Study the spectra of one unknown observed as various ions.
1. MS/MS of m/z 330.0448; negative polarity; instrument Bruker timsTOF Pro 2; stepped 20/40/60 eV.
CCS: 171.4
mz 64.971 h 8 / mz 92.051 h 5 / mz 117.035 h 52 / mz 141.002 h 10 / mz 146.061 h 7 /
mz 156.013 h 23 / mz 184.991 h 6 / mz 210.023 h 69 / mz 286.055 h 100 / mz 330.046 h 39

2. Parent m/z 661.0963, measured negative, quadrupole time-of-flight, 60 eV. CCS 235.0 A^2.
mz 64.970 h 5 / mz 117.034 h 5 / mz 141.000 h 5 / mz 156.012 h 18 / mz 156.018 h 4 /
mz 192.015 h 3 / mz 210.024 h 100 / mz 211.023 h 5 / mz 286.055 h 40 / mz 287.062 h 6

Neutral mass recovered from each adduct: 331.0521 from 330.0448 as [M-H]-; 331.0518 from 661.0963 as [2M-H]-.
Q: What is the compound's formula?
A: C16H13NO5S
Q: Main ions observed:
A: from the [2M-H]- precursor, 286.055 C15H12NO3S-, 210.024 C9H8NO3S-, 156.012 C6H6NO2S-, 117.034 C8H5O-, 64.970 HO2S-
Q: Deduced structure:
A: O=C(O)c1cccc(S(=O)(=O)NCc2cc3ccccc3o2)c1
